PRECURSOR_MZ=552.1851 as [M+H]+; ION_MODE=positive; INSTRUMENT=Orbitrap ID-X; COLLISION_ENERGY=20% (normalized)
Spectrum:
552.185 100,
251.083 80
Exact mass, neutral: 551.1769. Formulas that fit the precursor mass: C30H31Cl2F4N (+1.6 ppm), C31H23F2N5O3 (+1.7 ppm), C21H36Cl2N7O2PS (+2.2 ppm); 254 CHNOPSFCl formulas within 5 ppm. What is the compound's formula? C31H23F2N5O3. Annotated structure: Cc1c(C(=O)Nc2ccc(Oc3ccnc4[nH]cc(-c5ccccc5)c34)c(F)c2)c(=O)n(-c2ccc(F)cc2)n1C.
